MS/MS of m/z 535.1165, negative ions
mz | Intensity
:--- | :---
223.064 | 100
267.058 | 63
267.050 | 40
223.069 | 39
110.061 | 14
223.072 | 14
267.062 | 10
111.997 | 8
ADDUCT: [2M-H]-
FORMULA: C12H13ClN2O3
FRAGMENTS: 223.064 C11H12ClN2O-; 111.997 C5H3ClN-; 110.061 C6H8NO-
SMILES: C(=O)(c1ccc(Cl)cn1)N1CCCC(C(=O)O)C1
NAME: 1-(5-chloropyridine-2-carbonyl)piperidine-3-carboxylic acid
INSTRUMENT: Bruker timsTOF Pro 2
COLLISION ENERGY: stepped 20/40/60 eV
CCS: 214.7
